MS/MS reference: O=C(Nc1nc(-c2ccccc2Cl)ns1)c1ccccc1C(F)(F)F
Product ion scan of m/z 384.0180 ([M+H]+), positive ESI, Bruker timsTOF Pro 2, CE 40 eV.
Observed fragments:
strong (>30%): 173.022
medium (5-30%): 364.013 207.003 145.026
weak (<5%): 344.006
